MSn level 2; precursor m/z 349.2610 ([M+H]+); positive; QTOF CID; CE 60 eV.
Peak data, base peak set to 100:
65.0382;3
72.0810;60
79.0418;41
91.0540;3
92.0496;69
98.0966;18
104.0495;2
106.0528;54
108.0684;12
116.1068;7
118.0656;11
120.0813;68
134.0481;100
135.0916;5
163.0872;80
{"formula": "C19H32N4O2", "name": "3-[2-(2,6-dimethylmorpholin-4-yl)-2-methylpropyl]-1-[1-(pyridin-4-yl)propyl]urea", "smiles": "CCC(NC(=O)NCC(C)(C)N1CC(C)OC(C)C1)c1ccncc1"}
